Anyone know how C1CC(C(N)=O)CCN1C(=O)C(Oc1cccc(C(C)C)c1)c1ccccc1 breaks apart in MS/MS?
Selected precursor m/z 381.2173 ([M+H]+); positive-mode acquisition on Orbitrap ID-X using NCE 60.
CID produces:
(217.1339, 100) C13H17N2O+;
(200.1072, 9) C13H14NO+;
(172.1123, 6) C12H14N+;
(118.0652, 7) C8H8N+;
(112.0757, 36) C6H10NO+;
(91.0542, 19) C7H7+;
(82.0651, 29) C5H8N+;
(69.0698, 14) C5H9+
